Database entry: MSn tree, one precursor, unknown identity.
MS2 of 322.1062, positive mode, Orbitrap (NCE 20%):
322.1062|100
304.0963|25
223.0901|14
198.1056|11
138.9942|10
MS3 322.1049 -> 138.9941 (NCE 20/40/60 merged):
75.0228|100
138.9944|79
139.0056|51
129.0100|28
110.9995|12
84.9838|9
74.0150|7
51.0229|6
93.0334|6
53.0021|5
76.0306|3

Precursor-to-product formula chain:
C14H17ClN5O2+ -(C7H13N5O)-> C7H4ClO+
1. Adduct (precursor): [M+H]+
2. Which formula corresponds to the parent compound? C14H16ClN5O2
3. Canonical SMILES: c1ccc(C(=O)NCc2nc(OC)nc(N(C)C)n2)c(Cl)c1
